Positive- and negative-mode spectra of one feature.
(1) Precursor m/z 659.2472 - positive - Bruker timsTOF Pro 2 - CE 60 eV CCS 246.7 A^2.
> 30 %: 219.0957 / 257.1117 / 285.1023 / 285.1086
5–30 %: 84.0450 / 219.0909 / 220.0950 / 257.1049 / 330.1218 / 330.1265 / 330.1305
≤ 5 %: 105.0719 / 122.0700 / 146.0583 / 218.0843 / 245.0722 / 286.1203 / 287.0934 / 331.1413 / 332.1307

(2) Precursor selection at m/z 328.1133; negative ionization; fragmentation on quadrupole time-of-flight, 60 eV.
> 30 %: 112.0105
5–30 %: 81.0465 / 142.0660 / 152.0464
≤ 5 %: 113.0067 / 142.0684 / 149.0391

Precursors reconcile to 329.1200 from 659.2472 as [2M+H]+, 329.1206 from 328.1133 as [M-H]-.
Question: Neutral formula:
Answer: C17H19N3O2S
Question: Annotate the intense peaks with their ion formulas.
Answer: from the [M-H]- precursor, 112.0105 C4H4N2S-, 81.0465 C4H5N2-
Question: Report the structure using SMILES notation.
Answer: C(c1ccc(C)cc1)c1sc(NC(=O)C2CCC(=O)N2)nc1C
